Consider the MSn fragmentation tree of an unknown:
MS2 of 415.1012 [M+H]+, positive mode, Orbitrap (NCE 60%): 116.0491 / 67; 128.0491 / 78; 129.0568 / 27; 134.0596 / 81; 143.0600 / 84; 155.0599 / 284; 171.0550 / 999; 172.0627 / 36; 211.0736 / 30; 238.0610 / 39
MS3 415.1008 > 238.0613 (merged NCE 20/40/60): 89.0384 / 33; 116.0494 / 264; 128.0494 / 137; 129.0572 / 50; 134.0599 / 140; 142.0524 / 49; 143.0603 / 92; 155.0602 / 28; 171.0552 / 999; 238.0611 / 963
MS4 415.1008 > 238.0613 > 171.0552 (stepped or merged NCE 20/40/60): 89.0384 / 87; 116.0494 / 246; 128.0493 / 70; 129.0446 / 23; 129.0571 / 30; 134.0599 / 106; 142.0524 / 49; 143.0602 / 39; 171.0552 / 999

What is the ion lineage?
C20H14F3N4O3+ -(C7H6F3NO)-> C13H8N3O2+
FORMULA	C20H13F3N4O3
SMILES	O=C(Cc1nnc(-c2ccc3ncccc3c2)o1)Nc1ccc(OC(F)(F)F)cc1
